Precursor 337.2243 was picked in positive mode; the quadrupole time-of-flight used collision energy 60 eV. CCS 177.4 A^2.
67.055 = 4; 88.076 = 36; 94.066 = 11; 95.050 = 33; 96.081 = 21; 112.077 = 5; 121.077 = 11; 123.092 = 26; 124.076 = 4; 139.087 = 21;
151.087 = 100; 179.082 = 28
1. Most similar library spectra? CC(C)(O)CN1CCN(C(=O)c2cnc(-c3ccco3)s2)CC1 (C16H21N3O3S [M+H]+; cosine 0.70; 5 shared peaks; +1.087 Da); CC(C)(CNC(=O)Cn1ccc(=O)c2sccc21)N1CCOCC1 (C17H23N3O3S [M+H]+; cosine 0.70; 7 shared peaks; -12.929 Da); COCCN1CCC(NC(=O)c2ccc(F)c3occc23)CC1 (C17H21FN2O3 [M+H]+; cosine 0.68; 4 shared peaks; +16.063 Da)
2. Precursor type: [M+H]+
3. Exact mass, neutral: 336.2161
4. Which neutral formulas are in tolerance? C15H33N2O4P (-2.3 ppm), C17H28N4O3 (+2.6 ppm), C17H36O2S2 (+4.0 ppm), C15H27F3N4O (+9.9 ppm); 18 CHNOPSFCl formulas within 10 ppm
5. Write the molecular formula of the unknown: C17H28N4O3
6. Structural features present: amide; tertiary amine; morpholine; pyrimidine
7. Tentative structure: CC(C)c1cc(=O)n(CC(=O)NCC(C)(C)N2CCOCC2)cn1
